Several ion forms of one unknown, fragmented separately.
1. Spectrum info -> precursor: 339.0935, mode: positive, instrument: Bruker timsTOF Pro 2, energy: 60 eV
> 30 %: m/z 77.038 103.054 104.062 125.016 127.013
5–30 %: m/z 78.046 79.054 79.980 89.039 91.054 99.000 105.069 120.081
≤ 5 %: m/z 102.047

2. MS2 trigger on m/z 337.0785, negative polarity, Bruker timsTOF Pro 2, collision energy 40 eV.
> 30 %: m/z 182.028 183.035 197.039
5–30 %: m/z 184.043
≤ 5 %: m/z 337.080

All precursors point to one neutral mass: 338.0862 from 339.0935 as [M+H]+, 338.0858 from 337.0785 as [M-H]-.
1. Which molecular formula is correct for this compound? C16H19ClN2O2S
2. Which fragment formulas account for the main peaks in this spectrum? from the [M+H]+ precursor, 125.016 C7H6Cl+; 104.062 C8H8+; 103.054 C8H7+; 79.980 H2NO2S+; 77.038 C6H5+
3. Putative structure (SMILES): c1(Cl)ccc(CN(C)C(C)c2cccc(S(N)(=O)=O)c2)cc1
4. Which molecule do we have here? 3-(1-{[(4-chlorophenyl)methyl](methyl)amino}ethyl)benzene-1-sulfonamide
